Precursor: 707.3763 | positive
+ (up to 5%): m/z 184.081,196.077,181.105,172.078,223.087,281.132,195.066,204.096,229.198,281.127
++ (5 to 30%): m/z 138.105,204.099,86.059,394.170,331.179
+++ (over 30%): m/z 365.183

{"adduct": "[2M+Na]+", "formula": "C20H26N2O3", "precursor_ion": "C40H52N4NaO6+", "fragments": "365.183 C20H26N2NaO3+, 331.179 C20H24N2NaO+, 223.087 C14H11N2O+, 196.077 C13H10NO+, 86.059 C4H8NO+", "name": "2-(4-{[3-(4-methylphenyl)-1,2-oxazol-5-yl]methyl}morpholin-3-yl)cyclopentan-1-ol", "smiles": "Cc1ccc(-c2cc(CN3CCOCC3C3CCCC3O)on2)cc1", "instrument": "Bruker timsTOF Pro 2", "collision_energy": "60 eV", "ccs": "262.8"}
